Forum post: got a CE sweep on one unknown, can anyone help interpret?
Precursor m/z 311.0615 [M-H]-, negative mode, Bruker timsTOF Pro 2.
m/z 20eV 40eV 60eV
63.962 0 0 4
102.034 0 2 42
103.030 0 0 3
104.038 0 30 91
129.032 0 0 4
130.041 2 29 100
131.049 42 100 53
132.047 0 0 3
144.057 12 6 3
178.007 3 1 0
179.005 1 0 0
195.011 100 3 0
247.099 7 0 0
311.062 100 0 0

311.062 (C15H11N4O2S-) rules the low-energy spectrum, and 130.041 (C7H4N3-) rules the high-energy one.
Formula	C15H12N4O2S
Smiles	N#Cc1ccccc1CS(=O)(=O)Nc1ccc2[nH]ncc2c1
